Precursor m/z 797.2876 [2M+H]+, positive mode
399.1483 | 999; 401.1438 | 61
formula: C22H23ClN2O3
rdbe: 12
instrument: Bruker timsTOF Pro 2
collision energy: 20 eV
ccs: 266.2
